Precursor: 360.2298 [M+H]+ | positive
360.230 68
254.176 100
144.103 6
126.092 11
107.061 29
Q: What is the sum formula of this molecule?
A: C20H29N3O3
Q: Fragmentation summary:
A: 126.092 C7H12NO+, 107.061 C6H7N2+
Q: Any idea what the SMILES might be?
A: O=C(CC1CCCC1)NC1CCC(C(=O)Nc2cnccc2CO)CC1
Q: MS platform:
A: Bruker timsTOF Pro 2
Q: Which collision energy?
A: 20 eV
